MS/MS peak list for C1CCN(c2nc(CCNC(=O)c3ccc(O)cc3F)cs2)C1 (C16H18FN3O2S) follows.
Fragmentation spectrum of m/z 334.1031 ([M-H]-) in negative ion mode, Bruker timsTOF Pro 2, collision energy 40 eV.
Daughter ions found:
M/Z | Relative intensity
:-: | :-:
110.0171 | 109
111.0254 | 1000
138.0125 | 136
146.0248 | 55
154.0319 | 256
166.0307 | 96
243.0243 | 180
334.1046 | 168
Collision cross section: 174.2
